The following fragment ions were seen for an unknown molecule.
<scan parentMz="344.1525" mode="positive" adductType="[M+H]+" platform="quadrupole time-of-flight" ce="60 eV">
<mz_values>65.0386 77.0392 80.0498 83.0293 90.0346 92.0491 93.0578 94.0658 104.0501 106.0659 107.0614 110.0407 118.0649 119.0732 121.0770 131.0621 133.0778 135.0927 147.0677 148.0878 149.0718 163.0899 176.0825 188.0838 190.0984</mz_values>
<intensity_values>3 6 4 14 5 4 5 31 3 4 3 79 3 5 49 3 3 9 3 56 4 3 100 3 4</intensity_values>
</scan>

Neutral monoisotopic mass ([M+H]+): 344.1525 - 1.0073 = 343.1452 Da
My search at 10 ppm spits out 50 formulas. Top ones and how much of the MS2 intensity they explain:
C14H19F2N5O3 -1.1 ppm, 100%
C17H18FN5O2 +2.2 ppm, 100%
C17H21N5OS -4.2 ppm, 100%
C12H19ClFN9 +4.7 ppm, 100%
C12H21N7O3S +7.5 ppm, 100%
Tie-break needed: C17H18FN5O2 = C14H19F2N5O3 on fragment coverage. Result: C17H18FN5O2 (+2.2 ppm, RDBE 11).
Product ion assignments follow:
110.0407 C6H5FN+, loss of C11H14N4O2
92.0491 C6H6N+, loss of C11H13FN4O2
80.0498 C5H6N+, loss of C12H13FN4O2
Portions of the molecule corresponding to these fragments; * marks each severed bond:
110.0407 *Cc1ccc(F)cn1
92.0491 *Cc1ccc(*)cn1
80.0498 *c1ccc(*)nc1
Verdict: N-[(5-fluoropyridin-2-yl)methyl]-3-{2-hydroxy-5,7-dimethylpyrazolo[1,5-a]pyrimidin-6-yl}propanamide, formula C17H18FN5O2, SMILES Cc1nc2cc(O)nn2c(C)c1CCC(=O)NCc1ccc(F)cn1.
